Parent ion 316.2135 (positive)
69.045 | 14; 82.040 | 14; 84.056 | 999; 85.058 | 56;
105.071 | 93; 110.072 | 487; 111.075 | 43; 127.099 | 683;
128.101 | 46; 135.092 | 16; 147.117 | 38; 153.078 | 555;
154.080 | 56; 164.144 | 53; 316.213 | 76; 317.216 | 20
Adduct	[M+H]+
Neutral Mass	315.2059
Formula	C17H25N5O
Fragments	164.144 C11H18N+; 153.078 C6H9N4O+; 127.099 C5H11N4+; 110.072 C5H8N3+; 84.056 C3H6N3+
Smiles	Cc1ccccc1C(C)(C)CNC(=O)NC(C)c1nncn1C
Instrument	Bruker timsTOF Pro 2
Collision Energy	20/40/60 eV combined
Ccs	170.4
